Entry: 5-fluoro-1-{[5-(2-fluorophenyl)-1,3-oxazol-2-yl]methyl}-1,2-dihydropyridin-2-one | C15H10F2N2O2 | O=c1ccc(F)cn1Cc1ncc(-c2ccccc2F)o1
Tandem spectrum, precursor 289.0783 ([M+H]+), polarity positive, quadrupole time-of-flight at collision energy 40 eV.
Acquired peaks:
medium, 5 to 30%	176.051 [C10H7FNO+]	123.025	101.039
large, over 30%	121.046
Ion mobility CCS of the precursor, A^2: 230.2
